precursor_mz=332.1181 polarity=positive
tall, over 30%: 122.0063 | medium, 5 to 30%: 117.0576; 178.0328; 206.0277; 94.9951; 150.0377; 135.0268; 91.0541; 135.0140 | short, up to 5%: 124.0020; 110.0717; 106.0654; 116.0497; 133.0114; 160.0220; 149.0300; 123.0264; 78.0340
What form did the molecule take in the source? [M+H]+. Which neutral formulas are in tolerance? C15H17N5O2S (+1.6 ppm), C20H14FN3O (-3.8 ppm), C12H21N5O2S2 (-8.6 ppm); 57 CHNOPSFCl formulas within 10 ppm. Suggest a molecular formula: C15H17N5O2S. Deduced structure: Cc1nc(CCNC(=O)c2ccc3c(c2)NC(=O)C(C)S3)n[nH]1. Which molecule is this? 2-methyl-N-[2-(5-methyl-1H-1,2,4-triazol-3-yl)ethyl]-3-oxo-3,4-dihydro-2H-1,4-benzothiazine-6-carboxamide. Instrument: Bruker timsTOF Pro 2. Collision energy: 60 eV. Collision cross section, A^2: 185.6.
